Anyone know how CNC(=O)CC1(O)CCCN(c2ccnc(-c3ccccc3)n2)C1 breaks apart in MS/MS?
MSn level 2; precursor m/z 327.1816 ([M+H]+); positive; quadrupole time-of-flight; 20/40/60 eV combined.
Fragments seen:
strong (>30%): 254.1292 [C15H16N3O+] 327.1820 [C18H23N4O2+]
medium (5-30%): 124.0765 [C7H10NO+] 151.0874 [C8H11N2O+] 155.0613 [C10H7N2+] 184.0875 [C11H10N3+] 198.1033 [C12H12N3+] 309.1707 [C18H21N4O+]
CCS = 180.6
